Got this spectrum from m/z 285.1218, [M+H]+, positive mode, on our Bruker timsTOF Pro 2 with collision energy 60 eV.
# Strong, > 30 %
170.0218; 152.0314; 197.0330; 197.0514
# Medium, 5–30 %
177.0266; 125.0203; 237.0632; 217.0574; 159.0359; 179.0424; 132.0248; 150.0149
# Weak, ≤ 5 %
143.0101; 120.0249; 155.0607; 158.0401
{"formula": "C14H15F3N2O", "smiles": "CC(O)C1CCN(c2cc(C#N)ccc2C(F)(F)F)C1"}
